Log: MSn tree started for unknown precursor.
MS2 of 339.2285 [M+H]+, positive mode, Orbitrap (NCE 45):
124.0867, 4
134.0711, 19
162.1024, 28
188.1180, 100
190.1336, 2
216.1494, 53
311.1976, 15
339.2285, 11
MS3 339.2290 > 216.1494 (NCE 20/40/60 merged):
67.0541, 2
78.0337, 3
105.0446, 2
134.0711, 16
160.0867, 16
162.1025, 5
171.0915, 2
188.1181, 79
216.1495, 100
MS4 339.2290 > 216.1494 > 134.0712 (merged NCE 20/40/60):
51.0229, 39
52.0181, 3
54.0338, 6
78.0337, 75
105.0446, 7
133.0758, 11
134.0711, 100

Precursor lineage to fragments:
C19H27N6+ -(C6H9N3)-> C13H18N3+ -(C6H10)-> C7H8N3+
FORMULA	C19H26N6
SMILES	C1C(N(C)c2ncc(C)cn2)CCCN1c1cc(C2CCC2)ncn1
